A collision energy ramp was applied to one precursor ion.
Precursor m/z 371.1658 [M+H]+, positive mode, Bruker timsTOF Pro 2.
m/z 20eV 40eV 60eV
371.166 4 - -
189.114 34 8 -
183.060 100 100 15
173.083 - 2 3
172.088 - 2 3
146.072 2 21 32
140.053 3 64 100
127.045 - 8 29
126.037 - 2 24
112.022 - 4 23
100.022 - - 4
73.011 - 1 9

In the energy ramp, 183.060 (C8H11N2OS+) starts as the base peak and 140.053 (C7H10NS+) ends as it.
1. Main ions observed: 189.114 C10H13N4+, 183.060 C8H11N2OS+, 146.072 C8H8N3+, 140.053 C7H10NS+, 127.045 C6H9NS+, 126.037 C6H8NS+, 112.022 C5H6NS+
2. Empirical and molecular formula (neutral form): C18H22N6OS
3. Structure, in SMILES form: Cc1cnc(C(C)CNC(=O)N2CCN(c3ncccc3C#N)CC2)s1
